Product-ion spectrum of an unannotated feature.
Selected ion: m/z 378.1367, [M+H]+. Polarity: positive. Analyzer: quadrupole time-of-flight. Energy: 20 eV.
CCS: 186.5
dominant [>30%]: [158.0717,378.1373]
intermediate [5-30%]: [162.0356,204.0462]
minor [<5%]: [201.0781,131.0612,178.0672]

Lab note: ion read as [M+H]+, so M = 378.1367 - 1.0073 = 377.1294 Da.
formula_candidates=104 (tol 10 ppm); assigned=C20H16FN5O2; error=+1.6 ppm; rdbe=15
Annotated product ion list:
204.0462 C11H7FNO2+, loss of C9H10N4
162.0356 C9H5FNO+, loss of C11H12N4O
158.0717 C9H8N3+, loss of C11H9FN2O2
It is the C20H16FN5O2 compound drawn as Cc1onc(-c2ccc(F)cc2)c1C(=O)NCc1cccnc1-n1cccn1.
